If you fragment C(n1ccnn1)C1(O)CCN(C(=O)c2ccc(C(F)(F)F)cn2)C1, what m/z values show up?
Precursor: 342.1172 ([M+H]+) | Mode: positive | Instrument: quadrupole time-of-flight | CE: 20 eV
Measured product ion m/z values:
m/z 342.118 = 1000, 314.112 = 226, 284.101 = 487, 271.070 = 23, 259.069 = 140, 255.075 = 472, 243.075 = 279, 241.059 = 30, 215.043 = 78, 203.043 = 193, 192.029 = 40, 191.044 = 258, 174.017 = 390, 164.033 = 22, 146.022 = 124, 82.066 = 46.
